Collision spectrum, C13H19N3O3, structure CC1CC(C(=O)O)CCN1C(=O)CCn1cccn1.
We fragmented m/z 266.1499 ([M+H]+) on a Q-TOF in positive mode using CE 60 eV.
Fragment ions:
strong (>30%): 69.046 [C3H5N2+] 79.055 [C6H7+] 81.070 [C6H9+] 96.082 [C6H10N+] 98.097 [C6H12N+] 108.081 [C7H10N+] 126.092 [C7H12NO+]
medium (5-30%): 77.039 [C6H5+] 80.051 [C5H6N+] 81.045 [C4H5N2+] 82.029 [C4H4NO+] 82.066 [C5H8N+] 83.050 [C5H7O+] 83.086 [C6H11+] 84.045 [C4H6NO+] 94.065 [C6H8N+] 96.045 [C5H6NO+] 124.076 [C7H10NO+] 134.096 [C9H12N+] 144.103 [C7H14NO2+]
Ion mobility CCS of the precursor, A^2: 161.6
